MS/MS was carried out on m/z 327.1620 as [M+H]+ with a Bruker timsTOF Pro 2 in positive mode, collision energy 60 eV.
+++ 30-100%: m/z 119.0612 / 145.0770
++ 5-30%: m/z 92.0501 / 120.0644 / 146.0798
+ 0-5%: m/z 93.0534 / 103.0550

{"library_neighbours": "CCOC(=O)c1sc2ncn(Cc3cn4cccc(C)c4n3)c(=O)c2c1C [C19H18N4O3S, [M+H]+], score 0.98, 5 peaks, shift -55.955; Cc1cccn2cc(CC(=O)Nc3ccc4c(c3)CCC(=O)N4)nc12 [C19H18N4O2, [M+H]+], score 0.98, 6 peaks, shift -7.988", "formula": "C18H19FN4O", "name": "1-[2-(4-fluorophenyl)ethyl]-3-({7-methylimidazo[1,2-a]pyridin-2-yl}methyl)urea", "smiles": "Cc1ccn2cc(CNC(=O)NCCc3ccc(F)cc3)nc2c1"}
